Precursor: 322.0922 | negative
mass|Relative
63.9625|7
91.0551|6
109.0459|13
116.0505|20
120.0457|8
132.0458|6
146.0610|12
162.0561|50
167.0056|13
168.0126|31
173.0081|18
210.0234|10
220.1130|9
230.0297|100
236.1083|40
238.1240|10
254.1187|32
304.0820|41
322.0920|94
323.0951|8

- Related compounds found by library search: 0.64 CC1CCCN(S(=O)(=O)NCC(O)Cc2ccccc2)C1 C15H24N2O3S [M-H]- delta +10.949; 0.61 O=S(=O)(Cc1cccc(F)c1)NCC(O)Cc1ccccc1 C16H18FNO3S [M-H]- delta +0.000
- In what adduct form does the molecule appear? [M-H]-
- Neutral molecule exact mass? 323.0991
- Empirical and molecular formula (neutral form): C16H18FNO3S
- Top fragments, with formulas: 304.0820 C16H15FNO2S-; 230.0297 C9H9FNO3S-; 168.0126 C7H6NO2S-
- Structural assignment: O=S(=O)(Cc1ccccc1F)NCC(O)Cc1ccccc1
- Instrument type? Bruker timsTOF Pro 2
- Which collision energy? 20/40/60 eV combined
- CCS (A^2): 174.7
